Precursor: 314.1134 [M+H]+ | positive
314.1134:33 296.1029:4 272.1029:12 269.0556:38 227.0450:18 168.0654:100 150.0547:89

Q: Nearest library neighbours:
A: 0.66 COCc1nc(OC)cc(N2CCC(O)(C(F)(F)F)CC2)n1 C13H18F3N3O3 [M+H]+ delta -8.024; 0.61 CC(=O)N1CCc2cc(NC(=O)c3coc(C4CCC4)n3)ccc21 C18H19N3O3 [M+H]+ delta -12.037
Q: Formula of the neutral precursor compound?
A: C16H15N3O4
Q: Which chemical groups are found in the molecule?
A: amide; lactam; benzene ring; pyridine
Q: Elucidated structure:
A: O1CC(=O)Nc2cc(NC(=O)c3c(C)cc(C)[nH]c3=O)ccc21
Q: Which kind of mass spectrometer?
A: Orbitrap ID-X
Q: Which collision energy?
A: NCE 20%
